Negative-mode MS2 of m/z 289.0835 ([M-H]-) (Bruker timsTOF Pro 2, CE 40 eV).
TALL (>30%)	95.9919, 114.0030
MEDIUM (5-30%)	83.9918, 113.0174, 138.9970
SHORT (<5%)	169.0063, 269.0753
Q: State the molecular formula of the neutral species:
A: C12H16F2N2O2S
Q: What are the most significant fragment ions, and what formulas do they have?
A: 138.9970 C5H3N2OS-; 95.9919 C4H2NS-; 83.9918 C3H2NS-
Q: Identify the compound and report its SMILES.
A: O=C(NCc1nc(CO)cs1)C1CCC(F)(F)CC1
